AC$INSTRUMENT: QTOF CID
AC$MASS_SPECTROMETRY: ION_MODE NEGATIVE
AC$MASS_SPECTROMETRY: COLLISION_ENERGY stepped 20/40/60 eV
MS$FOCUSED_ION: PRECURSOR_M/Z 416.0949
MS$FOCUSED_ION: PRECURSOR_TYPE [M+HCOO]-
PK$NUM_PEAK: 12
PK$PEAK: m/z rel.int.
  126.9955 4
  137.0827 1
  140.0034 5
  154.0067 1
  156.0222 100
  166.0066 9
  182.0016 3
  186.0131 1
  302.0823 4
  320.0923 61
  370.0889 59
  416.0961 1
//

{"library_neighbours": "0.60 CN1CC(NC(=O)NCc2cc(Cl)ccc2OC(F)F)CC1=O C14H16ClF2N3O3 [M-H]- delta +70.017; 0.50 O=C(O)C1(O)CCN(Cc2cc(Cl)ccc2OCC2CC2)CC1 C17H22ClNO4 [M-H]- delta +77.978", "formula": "C15H16ClF2N5O2", "precursor_ion": "C16H17ClF2N5O4-", "fragments": "370.0889 C15H15ClF2N5O2-, 320.0923 C14H15ClN5O2-, 166.0066 C8H5ClNO-, 156.0222 C7H7ClNO-, 126.9955 C6H4ClO-", "groups": "urea, benzene ring, aryl chloride", "smiles": "c1cc(Cl)cc(CNC(=O)NC2CCc3ncnn3C2)c1OC(F)F", "name": "1-{[5-chloro-2-(difluoromethoxy)phenyl]methyl}-3-{5H,6H,7H,8H-[1,2,4]triazolo[1,5-a]pyridin-6-yl}urea"}
